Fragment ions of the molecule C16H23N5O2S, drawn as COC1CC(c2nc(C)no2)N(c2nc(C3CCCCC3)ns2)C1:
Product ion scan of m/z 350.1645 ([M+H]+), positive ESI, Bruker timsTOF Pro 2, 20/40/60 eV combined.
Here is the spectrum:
strong (>30%): 266.1329 [C13H20N3OS+] 350.1662 [C16H24N5O2S+]
medium (5-30%): 125.0171 [C5H5N2S+] 234.1067 [C12H16N3S+]
weak (<5%): 93.0449 [C5H5N2+] 110.0964 157.0436
CCS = 181.1
